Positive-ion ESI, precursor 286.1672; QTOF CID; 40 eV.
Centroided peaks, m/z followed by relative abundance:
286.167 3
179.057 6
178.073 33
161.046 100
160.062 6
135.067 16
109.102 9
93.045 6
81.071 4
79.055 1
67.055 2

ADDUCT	[M+H]+
FRAGMENTS	178.073 C7H8N5O+; 161.046 C7H5N4O+; 160.062 C7H6N5+; 135.067 C6H7N4+; 109.102 C8H13+; 81.071 C6H9+
FORMULA	C15H19N5O
RDBE	9
SMILES	Cc1ccnc2nc(C(=O)NCC3CC4CCC3C4)nn12
